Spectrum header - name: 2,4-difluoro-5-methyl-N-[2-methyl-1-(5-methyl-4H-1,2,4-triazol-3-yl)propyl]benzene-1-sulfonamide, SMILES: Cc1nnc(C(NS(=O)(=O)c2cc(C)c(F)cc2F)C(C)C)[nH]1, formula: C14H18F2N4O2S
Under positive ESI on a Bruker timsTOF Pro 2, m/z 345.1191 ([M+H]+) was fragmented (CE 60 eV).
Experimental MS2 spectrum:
strong (>30%): 96.0557 97.0635 138.1029 110.0714 123.0792
medium (5-30%): 82.0523 82.0647 84.0555 122.0720 80.0491 127.0361 81.0443
weak (<5%): 70.0648 69.0443 101.0204
